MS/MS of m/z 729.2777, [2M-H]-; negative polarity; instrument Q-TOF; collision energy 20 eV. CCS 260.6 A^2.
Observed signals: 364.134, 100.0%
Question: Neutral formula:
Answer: C17H23N3O4S
Question: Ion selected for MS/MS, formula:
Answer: C34H45N6O8S2-
